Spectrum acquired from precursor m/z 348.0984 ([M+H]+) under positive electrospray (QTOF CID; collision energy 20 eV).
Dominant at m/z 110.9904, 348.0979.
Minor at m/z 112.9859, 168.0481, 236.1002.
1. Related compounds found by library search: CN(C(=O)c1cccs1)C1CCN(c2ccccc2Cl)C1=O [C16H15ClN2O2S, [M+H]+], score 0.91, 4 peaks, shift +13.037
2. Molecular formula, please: C17H15F2N3OS
3. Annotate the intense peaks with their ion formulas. 110.9904 C5H3OS+
4. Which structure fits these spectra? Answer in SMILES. N#Cc1cc(F)c(N2CCCN(C(=O)c3ccsc3)CC2)c(F)c1
5. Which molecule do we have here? 3,5-difluoro-4-[4-(thiophene-3-carbonyl)-1,4-diazepan-1-yl]benzonitrile
